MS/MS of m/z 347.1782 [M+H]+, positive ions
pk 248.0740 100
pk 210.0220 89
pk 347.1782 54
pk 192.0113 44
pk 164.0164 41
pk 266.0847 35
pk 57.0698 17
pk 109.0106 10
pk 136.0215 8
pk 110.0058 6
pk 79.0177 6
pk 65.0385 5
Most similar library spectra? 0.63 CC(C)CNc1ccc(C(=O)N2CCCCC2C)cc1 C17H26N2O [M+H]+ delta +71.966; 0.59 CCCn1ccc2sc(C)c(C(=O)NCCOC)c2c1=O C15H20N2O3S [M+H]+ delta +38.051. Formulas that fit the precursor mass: C11H22N8O5 (-1.1 ppm), C19H26N2O2S (-1.7 ppm), C13H29Cl2FN4O (+2.0 ppm), C14H26F4N2OS (+2.1 ppm); 29 CHNOPSFCl formulas within 5 ppm. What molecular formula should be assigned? C19H26N2O2S. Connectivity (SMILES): Cc1sc2ccn(CC(C)C)c(=O)c2c1C(=O)N1CCCCCC1. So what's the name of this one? 3-(AZEPANE-1-CARBONYL)-2-METHYL-5-(2-METHYLPROPYL)-4H,5H-THIENO[3,2-C]PYRIDIN-4-ONE. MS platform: Orbitrap ID-X, MSn scans merged into one pseudo-MS2. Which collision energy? NCE 20/30/40/60 merged.
